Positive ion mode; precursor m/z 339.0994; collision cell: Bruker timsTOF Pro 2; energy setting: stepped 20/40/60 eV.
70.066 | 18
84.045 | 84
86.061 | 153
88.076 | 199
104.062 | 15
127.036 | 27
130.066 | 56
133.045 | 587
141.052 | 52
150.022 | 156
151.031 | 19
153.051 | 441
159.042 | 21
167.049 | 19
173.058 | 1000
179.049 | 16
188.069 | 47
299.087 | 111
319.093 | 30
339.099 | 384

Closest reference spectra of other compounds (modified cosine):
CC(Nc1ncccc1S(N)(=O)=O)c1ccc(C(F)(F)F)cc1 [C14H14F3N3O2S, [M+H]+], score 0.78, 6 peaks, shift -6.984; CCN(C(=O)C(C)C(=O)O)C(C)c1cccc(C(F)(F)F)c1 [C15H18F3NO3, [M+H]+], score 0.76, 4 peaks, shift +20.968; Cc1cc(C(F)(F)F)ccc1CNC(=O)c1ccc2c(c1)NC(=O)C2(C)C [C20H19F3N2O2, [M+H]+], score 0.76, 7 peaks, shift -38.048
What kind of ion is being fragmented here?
[M+H]+
exact_mass_neutral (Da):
338.0912
Candidate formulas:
C13H17F3N2O3S (+2.7 ppm), C18H17F3OS (-9.2 ppm), C13H23O6PS (-9.4 ppm); 97 CHNOPSFCl formulas within 10 ppm
Formula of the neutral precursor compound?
C13H17F3N2O3S
Structure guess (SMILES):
O=S(=O)(NCCc1ccc(C(F)(F)F)cc1)N1CCOCC1
Proper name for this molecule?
N-{2-[4-(trifluoromethyl)phenyl]ethyl}morpholine-4-sulfonamide
